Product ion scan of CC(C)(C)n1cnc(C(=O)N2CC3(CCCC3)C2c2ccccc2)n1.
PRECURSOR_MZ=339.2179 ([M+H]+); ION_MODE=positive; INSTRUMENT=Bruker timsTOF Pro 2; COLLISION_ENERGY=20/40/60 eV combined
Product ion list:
(69.008, 4),(91.054, 8) C7H7+,(96.019, 92) C3H2N3O+,(113.046, 26),(115.054, 2) C9H7+,(117.070, 5) C9H9+,(125.046, 100) C4H5N4O+,(128.062, 5) C10H8+,(129.070, 22) C10H9+,(143.086, 4) C11H11+,(169.109, 5) C7H13N4O+,(171.117, 20) C13H15+,(181.109, 15) C8H13N4O+,(283.156, 9) C16H19N4O+,(339.218, 9) C20H27N4O+
